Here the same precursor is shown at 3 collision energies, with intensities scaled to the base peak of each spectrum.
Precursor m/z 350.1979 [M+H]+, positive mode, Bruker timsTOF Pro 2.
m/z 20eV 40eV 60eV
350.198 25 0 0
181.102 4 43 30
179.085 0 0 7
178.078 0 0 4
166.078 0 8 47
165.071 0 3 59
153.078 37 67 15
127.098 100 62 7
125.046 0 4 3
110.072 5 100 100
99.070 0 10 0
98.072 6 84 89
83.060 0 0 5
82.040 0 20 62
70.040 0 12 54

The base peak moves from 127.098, C5H11N4+, at the lowest energy to 110.072, C5H8N3+, at the highest.
fragments	181.102 C14H13+, 166.078 C13H10+, 165.071 C13H9+, 153.078 C6H9N4O+, 127.098 C5H11N4+, 110.072 C5H8N3+, 98.072 C4H8N3+, 82.040 C3H4N3+
formula	C20H23N5O
smiles	CCn1cnnc1CNC(=O)NCc1cccc(-c2cccc(C)c2)c1
